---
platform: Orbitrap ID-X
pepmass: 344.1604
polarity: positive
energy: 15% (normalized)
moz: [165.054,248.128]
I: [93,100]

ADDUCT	[M+H]+
NEUTRAL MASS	343.1532
CANDIDATE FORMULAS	C18H21N3O4 (-0.2 ppm), C13H24F3N3O2S (-2.9 ppm), C13H30ClN3OS2 (+3.6 ppm); 27 CHNOPSFCl formulas within 5 ppm
FORMULA	C18H21N3O4
GROUPS	amide, methoxy, benzene ring, piperidine
SMILES	COc1cccc(C(=O)N2CCCC(Oc3cccnn3)C2)c1OC
